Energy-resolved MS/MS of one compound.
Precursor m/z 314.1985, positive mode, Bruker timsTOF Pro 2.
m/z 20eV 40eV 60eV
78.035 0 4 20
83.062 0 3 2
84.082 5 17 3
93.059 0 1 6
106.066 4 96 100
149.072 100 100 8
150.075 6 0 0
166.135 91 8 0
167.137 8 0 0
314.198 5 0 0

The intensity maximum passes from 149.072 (C8H9N2O+) at low energy to 106.066 (C7H8N+) at high energy.
ADDUCT: [M+H]+
FRAGMENTS: 166.135 C9H16N3+, 149.072 C8H9N2O+, 106.066 C7H8N+, 84.082 C5H10N+, 78.035 C5H4N+
FORMULA: C17H23N5O
SMILES: Cc1cnn(C2CCN(C(=O)NCCc3ccccn3)CC2)c1
NAME: 4-(4-methyl-1H-pyrazol-1-yl)-N-[2-(pyridin-2-yl)ethyl]piperidine-1-carboxamide
